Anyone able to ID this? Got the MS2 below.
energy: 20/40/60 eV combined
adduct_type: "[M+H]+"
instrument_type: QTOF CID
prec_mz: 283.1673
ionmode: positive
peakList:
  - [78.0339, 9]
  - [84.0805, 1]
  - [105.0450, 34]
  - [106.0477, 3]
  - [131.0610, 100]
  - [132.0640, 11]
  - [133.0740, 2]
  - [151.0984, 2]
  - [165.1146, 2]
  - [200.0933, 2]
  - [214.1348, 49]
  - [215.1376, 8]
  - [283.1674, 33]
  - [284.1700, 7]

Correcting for [M+H]+, the parent compound comes out at 283.1673 - 1.0073 = 282.1600 Da.
Within 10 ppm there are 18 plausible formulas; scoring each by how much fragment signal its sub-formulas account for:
C12H19FN6O -1.5 ppm, 86%
C15H18N6 +2.6 ppm, 87%
C12H22N6S -9.4 ppm, 65%
Preferred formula C15H18N6 -- +2.6 ppm, RDBE 10, strongest fragment support.
Fragment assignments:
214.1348 C13H16N3+, loss of C2H3N3
131.0610 C8H7N2+, loss of C7H12N4
105.0450 C6H5N2+, loss of C9H14N4
The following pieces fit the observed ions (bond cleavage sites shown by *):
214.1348 *C1CCCCN1Cc1cn2ccccc2n1
131.0610 *Cc1cn2ccccc2n1
Structure: c1ccn2cc(CN3CCCCC3c3nc[nH]n3)nc2c1 (C15H18N6).
